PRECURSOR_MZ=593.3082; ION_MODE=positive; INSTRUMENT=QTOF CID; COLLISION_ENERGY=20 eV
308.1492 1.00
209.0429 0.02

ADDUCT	[2M+Na]+
FORMULA	C15H19N5O
PRECURSOR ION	C30H38N10NaO2+
FRAGMENTS	308.1492 C15H19N5NaO+
SMILES	CC1CCN(C(=O)Nc2ccc(-n3cccn3)nc2)CC1
